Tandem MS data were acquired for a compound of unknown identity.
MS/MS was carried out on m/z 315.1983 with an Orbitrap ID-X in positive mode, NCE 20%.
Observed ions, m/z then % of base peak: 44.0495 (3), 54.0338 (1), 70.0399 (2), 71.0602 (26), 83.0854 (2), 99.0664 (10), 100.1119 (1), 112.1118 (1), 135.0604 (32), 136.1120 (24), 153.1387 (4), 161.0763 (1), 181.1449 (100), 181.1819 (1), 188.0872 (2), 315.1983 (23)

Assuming [M+H]+, subtracting the adduct gives 315.1983 - 1.0073 = 314.1910 Da for the neutral.
Mass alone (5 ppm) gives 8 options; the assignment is C18H23FN4, error +1.1 ppm, RDBE 9.
Candidate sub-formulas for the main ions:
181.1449 C9H17N4+, loss of C9H7F
135.0604 C9H8F+, loss of C9H16N4
99.0664 C3H7N4+, loss of C15H17F
Annotated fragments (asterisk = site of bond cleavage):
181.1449 *n1cc(CNC2CCCCC2)nn1
135.0604 *C1CCc2c(F)cccc21
99.0664 *NCc1cn(*)nn1
Final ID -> c1cc(F)c2c(c1)C(n1cc(CNC3CCCCC3)nn1)CC2 | C18H23FN4
